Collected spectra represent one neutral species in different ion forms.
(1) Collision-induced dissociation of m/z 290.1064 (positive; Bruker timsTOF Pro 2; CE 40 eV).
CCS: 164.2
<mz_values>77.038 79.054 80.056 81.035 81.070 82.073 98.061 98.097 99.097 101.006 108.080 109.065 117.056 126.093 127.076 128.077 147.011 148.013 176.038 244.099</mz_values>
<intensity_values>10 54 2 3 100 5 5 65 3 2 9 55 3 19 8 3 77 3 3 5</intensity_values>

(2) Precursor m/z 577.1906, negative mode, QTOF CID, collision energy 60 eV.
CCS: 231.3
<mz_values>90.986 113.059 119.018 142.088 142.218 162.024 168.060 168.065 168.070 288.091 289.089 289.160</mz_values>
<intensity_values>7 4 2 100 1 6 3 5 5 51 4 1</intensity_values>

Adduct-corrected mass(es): 289.0991 from 290.1064 as [M+H]+, 289.0989 from 577.1906 as [2M-H]-.
1. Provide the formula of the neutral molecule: C12H19NO5S
2. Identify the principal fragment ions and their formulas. from the [M+H]+ precursor, 147.011 C5H7O3S+, 109.065 C7H9O+, 98.097 C6H12N+, 81.070 C6H9+, 79.054 C6H7+
3. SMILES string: C(=O)(O)C(CNC(=O)C1CCCS1(=O)=O)CC1CC1
